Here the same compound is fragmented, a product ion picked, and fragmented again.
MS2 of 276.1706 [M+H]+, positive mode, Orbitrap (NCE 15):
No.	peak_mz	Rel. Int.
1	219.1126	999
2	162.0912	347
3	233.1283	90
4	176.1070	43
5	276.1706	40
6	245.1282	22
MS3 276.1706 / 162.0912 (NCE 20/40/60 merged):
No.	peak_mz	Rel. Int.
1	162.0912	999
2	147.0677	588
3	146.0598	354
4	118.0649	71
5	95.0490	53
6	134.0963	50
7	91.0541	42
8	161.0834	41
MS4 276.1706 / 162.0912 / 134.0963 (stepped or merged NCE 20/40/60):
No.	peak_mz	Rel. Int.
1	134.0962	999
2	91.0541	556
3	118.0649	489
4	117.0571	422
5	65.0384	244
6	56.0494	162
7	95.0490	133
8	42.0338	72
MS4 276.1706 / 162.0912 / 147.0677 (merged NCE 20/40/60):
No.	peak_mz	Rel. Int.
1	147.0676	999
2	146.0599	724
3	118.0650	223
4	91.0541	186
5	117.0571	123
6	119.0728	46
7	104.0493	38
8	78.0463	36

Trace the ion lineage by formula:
C15H22N3O2+, minus C5H10N2O gives C10H12NO+, minus CO gives C9H12N+
C15H22N3O2+, minus C5H10N2O gives C10H12NO+, minus CH3 gives C9H9NO+
Top-ranked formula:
C15H21N3O2
Is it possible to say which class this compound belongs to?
Organoheterocyclic compounds > Indoles and derivatives > Pyrroloindoles
What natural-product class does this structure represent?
Alkaloids > Tryptophan alkaloids > Pyrroloindole alkaloids
Best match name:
physostigmine
Which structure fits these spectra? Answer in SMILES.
CNC(=O)Oc1ccc2c(c1)C1(C)CCN(C)C1N2C
State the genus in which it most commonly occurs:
Streptomyces
